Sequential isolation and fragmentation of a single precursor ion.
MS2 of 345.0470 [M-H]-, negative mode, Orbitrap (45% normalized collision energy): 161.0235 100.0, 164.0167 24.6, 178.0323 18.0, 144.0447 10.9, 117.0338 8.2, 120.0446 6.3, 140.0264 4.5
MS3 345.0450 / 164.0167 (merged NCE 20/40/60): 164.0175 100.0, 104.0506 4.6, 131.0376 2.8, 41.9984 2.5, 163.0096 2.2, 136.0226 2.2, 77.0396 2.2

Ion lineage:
C17H14ClN2O2S-, minus C9H8ClNO gives C8H6NOS-
1. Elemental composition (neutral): C17H15ClN2O2S
2. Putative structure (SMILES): Cc1cc2c(=O)n(CC(=O)Nc3cc(Cl)ccc3C)ccc2s1
